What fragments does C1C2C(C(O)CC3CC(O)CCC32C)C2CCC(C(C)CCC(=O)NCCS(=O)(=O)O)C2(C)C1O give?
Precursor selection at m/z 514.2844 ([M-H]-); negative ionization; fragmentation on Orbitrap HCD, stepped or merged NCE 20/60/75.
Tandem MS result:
79.9567 100
124.0066 57
514.2828 52
106.9802 48
80.9645 33
94.9801 3
95.0494 2
